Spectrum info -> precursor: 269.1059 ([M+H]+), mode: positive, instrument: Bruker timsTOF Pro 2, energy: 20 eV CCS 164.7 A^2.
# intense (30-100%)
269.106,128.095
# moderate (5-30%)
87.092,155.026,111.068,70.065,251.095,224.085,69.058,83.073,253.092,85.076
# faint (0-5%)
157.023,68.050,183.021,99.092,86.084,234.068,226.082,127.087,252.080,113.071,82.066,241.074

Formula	C13H17ClN2O2
Smiles	Cc1cc(Cl)ccc1OCC(=O)N1CCC(N)C1
